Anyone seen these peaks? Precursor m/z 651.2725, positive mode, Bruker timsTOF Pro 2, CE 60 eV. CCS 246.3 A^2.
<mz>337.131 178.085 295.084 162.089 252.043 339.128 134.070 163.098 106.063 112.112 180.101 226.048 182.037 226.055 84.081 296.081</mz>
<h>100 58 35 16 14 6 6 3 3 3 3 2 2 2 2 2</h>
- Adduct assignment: [2M+Na]+
- Deduce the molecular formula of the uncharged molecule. C13H22N4O3S
- Exercise: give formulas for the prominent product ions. 162.089 C8H13NNaO+; 134.070 C5H9N3Na+; 106.063 C5H9NNa+
- Moieties: amide, sulfone, piperidine
- Inferred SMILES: CC(C)n1cnnc1S(=O)(=O)C(C)C(=O)N1CCCCC1
